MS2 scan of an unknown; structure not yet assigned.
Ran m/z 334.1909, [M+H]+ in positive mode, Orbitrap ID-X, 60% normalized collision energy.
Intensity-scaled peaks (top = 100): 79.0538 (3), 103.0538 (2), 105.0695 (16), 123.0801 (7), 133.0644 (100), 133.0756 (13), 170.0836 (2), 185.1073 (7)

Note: [M+H]+ assumed; M = 334.1909 - 1.0073 = 333.1836 Da.
Q: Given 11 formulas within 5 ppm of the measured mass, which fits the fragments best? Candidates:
C11H21F2N9O -0.3 ppm, 100%
C21H23N3O -1.5 ppm, 100%
C13H25ClFN7 -2.3 ppm, 81%
C18H24FN3O2 -4.9 ppm, 100%
Equal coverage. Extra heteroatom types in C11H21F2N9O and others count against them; C21H23N3O stands (-1.5 ppm, RDBE 12).
Identify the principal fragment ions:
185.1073 C12H13N2+, loss of C9H11NO
133.0756 C8H9N2+, loss of C13H15NO
133.0644 C9H9O+, loss of C12H15N3
105.0695 C8H9+, loss of C13H15N3O
Which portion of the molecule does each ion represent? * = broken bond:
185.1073 *CCCC(C*)c1nc2ccccc2[nH]1
133.0756 *C(*)c1nc2ccccc2[nH]1
133.0644 *C(=O)c1ccc(C)c(C)c1
105.0695 *c1ccc(C)c(C)c1
The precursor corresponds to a C21H23N3O species with structure Cc1ccc(C(=O)N2CCCC(c3nc4ccccc4[nH]3)C2)cc1C.
